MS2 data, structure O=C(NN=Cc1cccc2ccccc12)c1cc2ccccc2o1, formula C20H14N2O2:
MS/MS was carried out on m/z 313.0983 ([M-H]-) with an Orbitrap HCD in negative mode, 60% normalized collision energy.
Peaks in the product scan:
41.9980:136 65.9979:59 117.0339:999 133.0288:58 142.0290:237 167.0493:44
